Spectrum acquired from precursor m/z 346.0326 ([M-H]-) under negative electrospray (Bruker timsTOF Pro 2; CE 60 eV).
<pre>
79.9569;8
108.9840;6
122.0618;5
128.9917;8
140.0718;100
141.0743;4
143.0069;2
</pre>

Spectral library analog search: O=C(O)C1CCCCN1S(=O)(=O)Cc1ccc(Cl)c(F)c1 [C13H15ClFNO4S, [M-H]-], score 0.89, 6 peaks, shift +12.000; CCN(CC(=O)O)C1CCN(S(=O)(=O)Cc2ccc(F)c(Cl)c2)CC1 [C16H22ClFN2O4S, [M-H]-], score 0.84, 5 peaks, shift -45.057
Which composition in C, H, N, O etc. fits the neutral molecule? C14H15ClFNO4S
Annotated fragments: 140.0718 C7H10NO2-; 128.9917 C6H3ClF-; 108.9840 C6H2Cl-; 79.9569 O3S-
Groups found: carboxylic acid; sulfonamide; benzene ring; pyrrolidine; aryl fluoride; aryl chloride
Connectivity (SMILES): O=C(O)C1CC2CCC1N2S(=O)(=O)Cc1ccc(Cl)c(F)c1
What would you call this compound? 7-[(4-chloro-3-fluorophenyl)methanesulfonyl]-7-azabicyclo[2.2.1]heptane-2-carboxylic acid
